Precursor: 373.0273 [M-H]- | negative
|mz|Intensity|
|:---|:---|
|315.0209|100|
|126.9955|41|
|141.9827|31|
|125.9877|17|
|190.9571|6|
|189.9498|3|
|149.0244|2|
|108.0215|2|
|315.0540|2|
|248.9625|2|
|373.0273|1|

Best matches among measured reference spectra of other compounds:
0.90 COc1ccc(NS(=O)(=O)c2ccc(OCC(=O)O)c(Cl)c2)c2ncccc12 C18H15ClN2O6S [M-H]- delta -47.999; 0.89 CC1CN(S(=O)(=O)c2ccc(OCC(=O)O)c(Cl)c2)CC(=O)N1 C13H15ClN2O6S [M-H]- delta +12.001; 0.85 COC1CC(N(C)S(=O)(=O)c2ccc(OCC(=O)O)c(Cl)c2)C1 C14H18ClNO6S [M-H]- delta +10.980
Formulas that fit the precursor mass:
C14H15ClN2O6S (+1.7 ppm), C17H20Cl2OS2 (+3.5 ppm), C12H6N8O7 (-3.7 ppm); 101 CHNOPSFCl formulas within 5 ppm
Molecular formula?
C14H15ClN2O6S
Q: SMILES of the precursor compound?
CCc1onc(C)c1NS(=O)(=O)c1ccc(OCC(=O)O)c(Cl)c1
MS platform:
Orbitrap ID-X
CE:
stepped or merged NCE 15/20/60
